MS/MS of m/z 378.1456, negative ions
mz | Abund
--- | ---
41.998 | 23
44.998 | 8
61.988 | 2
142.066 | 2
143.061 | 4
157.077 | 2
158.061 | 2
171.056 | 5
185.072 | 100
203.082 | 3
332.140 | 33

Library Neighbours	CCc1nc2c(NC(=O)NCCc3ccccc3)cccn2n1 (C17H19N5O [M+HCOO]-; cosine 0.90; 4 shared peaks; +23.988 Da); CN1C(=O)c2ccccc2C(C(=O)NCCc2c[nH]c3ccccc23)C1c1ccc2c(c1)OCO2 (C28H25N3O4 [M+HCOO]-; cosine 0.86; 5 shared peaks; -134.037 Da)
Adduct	[M+HCOO]-
Formula	C20H19N3O2
Fragments	332.140 C20H18N3O2-; 185.072 C11H9N2O-; 41.998 CNO-
Neutral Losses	CH2O2 (formic acid from the adduct) to 332.140
Smiles	CC(NC(=O)Cn1cnc(-c2ccccc2)cc1=O)c1ccccc1
Instrument	Orbitrap ID-X, MSn scans merged into one pseudo-MS2
Collision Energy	NCE 15/20/40/60 merged
